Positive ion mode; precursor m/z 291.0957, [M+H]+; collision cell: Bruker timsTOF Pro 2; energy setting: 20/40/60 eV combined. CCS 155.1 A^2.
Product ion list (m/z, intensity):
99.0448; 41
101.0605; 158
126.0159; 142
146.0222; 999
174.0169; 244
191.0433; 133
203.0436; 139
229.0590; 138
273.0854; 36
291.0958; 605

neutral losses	C4H8O2 (C4H8O2) to 203.0436
formula	C12H13F3N2O3
groups	amide; pyridine; trifluoromethyl
smiles	O=C(NCC1COCCO1)c1ncccc1C(F)(F)F
